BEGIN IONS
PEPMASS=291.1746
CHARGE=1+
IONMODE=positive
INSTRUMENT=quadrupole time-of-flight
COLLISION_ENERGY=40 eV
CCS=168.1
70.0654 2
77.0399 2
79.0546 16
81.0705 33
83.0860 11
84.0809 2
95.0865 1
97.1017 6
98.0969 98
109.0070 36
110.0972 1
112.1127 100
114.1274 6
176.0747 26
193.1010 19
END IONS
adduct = [M+H]+
neutral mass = 290.1664
candidate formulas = C11H20F2N6O (+2.3 ppm), C18H23FO2 (-3.0 ppm), C13H26N2O3S (+3.1 ppm), C11H23FN6S (-5.4 ppm); 13 CHNOPSFCl formulas within 10 ppm
formula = C13H26N2O3S
fragments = 112.1127 C7H14N+; 98.0969 C6H12N+; 81.0705 C6H9+
smiles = CC1CC(C)CN(S(=O)(=O)NC2CCC(O)CC2)C1
